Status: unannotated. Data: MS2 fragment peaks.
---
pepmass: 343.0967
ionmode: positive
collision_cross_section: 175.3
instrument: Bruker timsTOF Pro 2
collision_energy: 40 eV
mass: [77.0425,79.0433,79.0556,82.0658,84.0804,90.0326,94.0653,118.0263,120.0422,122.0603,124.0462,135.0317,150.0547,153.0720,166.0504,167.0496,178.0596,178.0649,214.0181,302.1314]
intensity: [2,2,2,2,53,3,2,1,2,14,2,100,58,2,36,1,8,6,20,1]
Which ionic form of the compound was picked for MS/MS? [M+H]+. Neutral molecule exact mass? 342.0886. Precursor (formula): C14H19N2O6S+. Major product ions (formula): 214.0181 C8H8NO4S+; 150.0547 C8H8NO2+; 135.0317 C7H5NO2+; 122.0603 C7H8NO+; 84.0804 C5H10N+. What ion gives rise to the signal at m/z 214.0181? C8H8NO4S+. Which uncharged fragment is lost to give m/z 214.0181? C6H11NO2. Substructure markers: 84.0804 = tetrahydropyridinium (piperidine type). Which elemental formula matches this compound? C14H18N2O6S. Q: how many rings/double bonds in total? 7. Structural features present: carboxylic acid; methoxy; sulfonamide; carbamate; benzene ring; piperidine. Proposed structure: COC(=O)Nc1ccc(S(=O)(=O)N2CCCCC2C(=O)O)cc1. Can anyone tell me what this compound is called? 1-{4-[(methoxycarbonyl)amino]benzenesulfonyl}piperidine-2-carboxylic acid.
